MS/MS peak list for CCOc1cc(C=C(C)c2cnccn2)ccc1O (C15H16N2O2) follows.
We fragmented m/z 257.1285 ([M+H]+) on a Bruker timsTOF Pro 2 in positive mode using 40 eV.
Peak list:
227.082;1.00, 199.087;0.62, 211.087;0.47, 183.093;0.40, 185.072;0.25
171.092;0.24, 213.067;0.23, 119.061;0.20, 184.076;0.14, 157.077;0.12
182.084;0.10, 181.077;0.10, 209.070;0.09, 168.069;0.09, 123.045;0.08
200.059;0.08, 130.065;0.08, 197.071;0.05, 166.066;0.05, 193.077;0.05
CCS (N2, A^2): 169.8
